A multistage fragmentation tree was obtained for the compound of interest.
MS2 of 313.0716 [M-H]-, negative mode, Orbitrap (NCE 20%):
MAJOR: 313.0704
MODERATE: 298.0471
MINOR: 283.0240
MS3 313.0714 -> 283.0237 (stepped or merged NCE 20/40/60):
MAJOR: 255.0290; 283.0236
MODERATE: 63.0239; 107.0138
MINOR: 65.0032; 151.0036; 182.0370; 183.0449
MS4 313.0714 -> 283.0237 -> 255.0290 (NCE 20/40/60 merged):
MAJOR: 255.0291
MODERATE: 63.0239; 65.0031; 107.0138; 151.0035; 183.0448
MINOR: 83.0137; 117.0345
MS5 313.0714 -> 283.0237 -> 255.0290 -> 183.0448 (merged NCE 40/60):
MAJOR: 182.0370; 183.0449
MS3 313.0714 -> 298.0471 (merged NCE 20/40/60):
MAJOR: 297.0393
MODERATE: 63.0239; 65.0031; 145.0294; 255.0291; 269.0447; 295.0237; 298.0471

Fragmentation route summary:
C17H13O6- -(C2H6)-> C15H7O6- -(CO)-> C14H7O5-
C17H13O6- -(CH3)-> C16H10O6-
Formula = C17H14O6
Class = Flavonoids / O-methylated flavonoids
Name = 4'-METHYLCHRYSOERIOL
Smiles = COc1ccc(-c2cc(=O)c3c(O)cc(O)cc3o2)cc1OC
Main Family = Asteraceae
